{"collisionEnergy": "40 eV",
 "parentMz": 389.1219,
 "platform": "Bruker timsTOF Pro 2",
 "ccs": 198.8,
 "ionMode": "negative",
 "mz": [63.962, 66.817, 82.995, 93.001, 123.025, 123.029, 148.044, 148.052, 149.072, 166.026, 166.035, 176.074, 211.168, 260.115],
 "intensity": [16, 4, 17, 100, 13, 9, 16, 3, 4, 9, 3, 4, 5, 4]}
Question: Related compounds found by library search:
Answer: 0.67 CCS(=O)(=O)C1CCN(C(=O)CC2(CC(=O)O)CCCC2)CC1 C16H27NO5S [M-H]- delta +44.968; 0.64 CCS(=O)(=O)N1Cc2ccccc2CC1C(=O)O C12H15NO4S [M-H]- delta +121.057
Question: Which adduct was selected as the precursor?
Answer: [M+HCOO]-
Question: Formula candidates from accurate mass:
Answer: C15H24N2O3S2 (+2.5 ppm), C11H23F2N4O2PS (-3.0 ppm), C13H21FN6S2 (-4.7 ppm), C15H27ClF2S2 (+7.6 ppm), C13H26Cl2N2O4 (-9.5 ppm); 77 CHNOPSFCl formulas within 10 ppm
Question: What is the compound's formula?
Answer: C15H24N2O3S2
Question: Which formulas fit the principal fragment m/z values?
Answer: 176.074 C7H14NO2S-, 148.044 C5H10NO2S-, 93.001 C2H5O2S-, 82.995 C4H3S-, 63.962 O2S-
Question: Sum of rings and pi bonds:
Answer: 5
Question: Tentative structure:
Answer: CCC(NC(=O)N1CCC(S(=O)(=O)CC)CC1)c1cccs1
Question: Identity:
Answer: 4-(ethanesulfonyl)-N-[1-(thiophen-2-yl)propyl]piperidine-1-carboxamide
